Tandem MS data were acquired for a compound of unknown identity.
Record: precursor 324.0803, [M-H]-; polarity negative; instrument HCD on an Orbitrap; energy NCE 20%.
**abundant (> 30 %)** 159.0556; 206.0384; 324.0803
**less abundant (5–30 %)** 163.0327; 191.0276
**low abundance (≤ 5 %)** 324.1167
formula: C17H15N3O2S
smiles: CSc1ccccc1-c1nnc(NC(=O)Cc2ccccc2)o1
